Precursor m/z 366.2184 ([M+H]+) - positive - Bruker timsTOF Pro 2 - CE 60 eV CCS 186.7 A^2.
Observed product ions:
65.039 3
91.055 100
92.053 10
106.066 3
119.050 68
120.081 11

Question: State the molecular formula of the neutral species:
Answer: C22H27N3O2
Question: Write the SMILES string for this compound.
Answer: Cc1ccc(C(=O)N2CCC(NC(=O)C(C)(C)c3cccnc3)CC2)cc1
